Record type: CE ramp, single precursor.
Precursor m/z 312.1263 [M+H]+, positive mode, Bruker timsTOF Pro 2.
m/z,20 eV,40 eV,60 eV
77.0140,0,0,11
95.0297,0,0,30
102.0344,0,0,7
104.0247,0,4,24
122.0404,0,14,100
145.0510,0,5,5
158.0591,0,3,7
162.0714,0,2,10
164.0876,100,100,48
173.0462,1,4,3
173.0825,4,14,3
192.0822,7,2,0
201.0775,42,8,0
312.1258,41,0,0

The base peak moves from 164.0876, C10H11FN+, at the lowest energy to 122.0404, C7H5FN+, at the highest.
{"fragments": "201.0775 C10H9N4O+, 173.0825 C9H9N4+, 164.0876 C10H11FN+, 162.0714 C10H9FN+, 122.0404 C7H5FN+, 104.0247 C5H2N3+, 95.0297 C6H4F+, 77.0140 C4HN2+", "formula": "C16H14FN5O", "name": "5-{[1-(2-fluorophenyl)-2-oxopiperidin-3-yl]amino}pyrazine-2-carbonitrile", "smiles": "N#Cc1cnc(NC2CCCN(c3ccccc3F)C2=O)cn1"}
